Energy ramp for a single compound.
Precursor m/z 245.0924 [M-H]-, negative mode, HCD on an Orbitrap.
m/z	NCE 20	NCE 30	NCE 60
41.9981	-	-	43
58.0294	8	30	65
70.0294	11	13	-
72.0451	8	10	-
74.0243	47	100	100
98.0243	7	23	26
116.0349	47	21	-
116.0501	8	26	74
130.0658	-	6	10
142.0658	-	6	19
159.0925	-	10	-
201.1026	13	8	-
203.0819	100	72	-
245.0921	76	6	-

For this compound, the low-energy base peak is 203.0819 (C11H11N2O2-) and the high-energy base peak is 74.0243 (C2H4NO2-).
Formula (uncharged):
C13H14N2O3
Deduced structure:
CC(=O)NC(Cc1c[nH]c2ccccc12)C(=O)O
Putative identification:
N-Acetyl-L-tryptophan
